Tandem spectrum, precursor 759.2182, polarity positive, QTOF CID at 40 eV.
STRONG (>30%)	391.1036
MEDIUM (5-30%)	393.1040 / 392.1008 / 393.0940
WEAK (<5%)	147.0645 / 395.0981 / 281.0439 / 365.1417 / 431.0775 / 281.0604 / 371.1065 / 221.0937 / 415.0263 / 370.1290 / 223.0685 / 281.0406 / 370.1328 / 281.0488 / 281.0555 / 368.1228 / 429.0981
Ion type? [2M+Na]+
Provide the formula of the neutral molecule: C18H17ClN6O
Main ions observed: 391.1036 C18H17ClN6NaO+
Candidate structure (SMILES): Cn1nnc2cc(C(=O)N3CCN(C4CC4)c4cc(Cl)ccc43)cnc21
